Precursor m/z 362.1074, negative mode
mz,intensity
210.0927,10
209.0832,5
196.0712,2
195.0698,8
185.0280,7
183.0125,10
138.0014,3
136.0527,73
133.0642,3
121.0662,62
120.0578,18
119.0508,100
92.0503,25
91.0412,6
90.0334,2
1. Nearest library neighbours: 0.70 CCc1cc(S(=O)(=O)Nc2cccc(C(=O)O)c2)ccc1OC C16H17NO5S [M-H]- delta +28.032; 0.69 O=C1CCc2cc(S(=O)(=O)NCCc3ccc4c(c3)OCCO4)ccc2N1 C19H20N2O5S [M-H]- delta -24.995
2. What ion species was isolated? [M-H]-
3. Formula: C18H21NO5S
4. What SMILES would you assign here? CCCOc1cc(C)c(C)cc1S(=O)(=O)Nc1cccc(C(=O)O)c1
5. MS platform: Bruker timsTOF Pro 2
6. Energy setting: 60 eV
7. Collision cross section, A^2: 189.5
